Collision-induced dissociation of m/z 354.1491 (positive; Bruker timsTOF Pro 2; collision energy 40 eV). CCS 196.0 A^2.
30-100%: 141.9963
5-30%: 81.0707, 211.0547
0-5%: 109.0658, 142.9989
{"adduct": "[M+H]+", "formula": "C16H23N3O4S", "groups": "amide, alcohol, methoxy", "smiles": "COc1cc(C(=O)NC2CC(NC(=O)C3CCCCC3O)C2)sn1"}
